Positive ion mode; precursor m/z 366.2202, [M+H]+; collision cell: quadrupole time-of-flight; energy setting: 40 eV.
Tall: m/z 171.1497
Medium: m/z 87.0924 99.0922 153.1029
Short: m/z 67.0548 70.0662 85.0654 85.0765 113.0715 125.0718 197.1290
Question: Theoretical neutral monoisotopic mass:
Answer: 365.2115
Question: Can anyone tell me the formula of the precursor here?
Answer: C19H29FN3O3+
Question: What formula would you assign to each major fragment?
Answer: 171.1497 C9H19N2O+; 113.0715 C5H9N2O+; 99.0922 C5H11N2+; 87.0924 C4H11N2+
Question: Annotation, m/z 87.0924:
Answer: C4H11N2+
Question: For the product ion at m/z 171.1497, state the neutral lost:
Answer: C10H10FNO2
Question: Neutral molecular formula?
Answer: C19H28FN3O3
Question: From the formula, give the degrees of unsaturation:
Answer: 7
Question: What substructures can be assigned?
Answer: methoxy; tertiary amine; urea; benzene ring; piperazine; aryl fluoride
Question: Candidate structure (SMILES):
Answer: COC(CNC(=O)N1CCN(C2CCOCC2)CC1)c1ccc(F)cc1
